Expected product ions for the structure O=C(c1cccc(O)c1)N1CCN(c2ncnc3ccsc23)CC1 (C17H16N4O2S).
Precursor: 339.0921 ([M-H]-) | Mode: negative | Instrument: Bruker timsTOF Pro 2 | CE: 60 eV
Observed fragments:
{201.0137 (0.04), 162.0547 (0.18) [C9H8NO2-], 150.0166 (0.05), 150.0121 (0.32) [C6H4N3S-], 149.0179 (0.16) [C7H5N2S-], 147.0327 (0.11), 146.0261 (0.09) [C8H4NO2-], 135.0438 (0.31) [C8H7O2-], 121.0289 (0.04) [C7H5O2-], 118.0301 (0.09) [C7H4NO-], 93.0348 (1.00) [C6H5O-], 92.0275 (0.25)}
Ion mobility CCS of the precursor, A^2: 188.3
